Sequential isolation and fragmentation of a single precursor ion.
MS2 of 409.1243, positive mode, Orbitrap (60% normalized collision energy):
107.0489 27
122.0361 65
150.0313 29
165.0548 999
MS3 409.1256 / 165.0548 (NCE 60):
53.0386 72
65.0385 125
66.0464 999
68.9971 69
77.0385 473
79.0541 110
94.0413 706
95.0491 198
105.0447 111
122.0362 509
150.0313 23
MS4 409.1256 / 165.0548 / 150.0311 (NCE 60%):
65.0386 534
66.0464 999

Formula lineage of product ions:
C18H21N2O9+, minus C9H12N2O6 gives C9H9O3+, minus CH3 gives C8H6O3+
ADDUCT: [M+H]+
FORMULA: C18H20N2O9
CLASS: Pyrimidine nucleosides
NP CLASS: Carbohydrates > Nucleosides > Pyrimidine nucleos(t)ides
SMILES: OC1C(CO)OC(n2ccc(=O)[nH]c2=O)C1OC(=O)c1c(C)cc(O)cc1OC
NAME: Kipukasin H
